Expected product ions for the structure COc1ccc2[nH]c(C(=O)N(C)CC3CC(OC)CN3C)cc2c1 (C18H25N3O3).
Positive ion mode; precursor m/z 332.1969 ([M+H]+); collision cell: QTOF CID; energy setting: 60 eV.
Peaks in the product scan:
* 80.050	7 [C5H6N+]
* 81.058	10 [C5H7N+]
* 82.066	8 [C5H8N+]
* 84.081	4 [C5H10N+]
* 94.065	20 [C6H8N+]
* 96.081	38 [C6H10N+]
* 119.050	100
* 128.108	42 [C7H14NO+]
* 131.037	5 [C8H5NO+]
* 146.061	66 [C9H8NO+]
* 174.056	34 [C10H8NO2+]
